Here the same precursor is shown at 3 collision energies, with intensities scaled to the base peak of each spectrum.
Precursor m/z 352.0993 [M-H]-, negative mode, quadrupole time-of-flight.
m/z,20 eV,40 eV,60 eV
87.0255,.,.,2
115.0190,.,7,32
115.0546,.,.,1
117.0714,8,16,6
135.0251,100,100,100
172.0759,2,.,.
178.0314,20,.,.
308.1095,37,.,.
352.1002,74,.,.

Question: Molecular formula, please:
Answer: C20H16FNO4
Question: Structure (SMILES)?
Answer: O=C(O)C1CN(C(=O)c2cc3cccc(F)c3o2)CC1c1ccccc1
Question: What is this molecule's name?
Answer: (3S,4R)-1-(7-fluoro-1-benzofuran-2-carbonyl)-4-phenylpyrrolidine-3-carboxylic acid
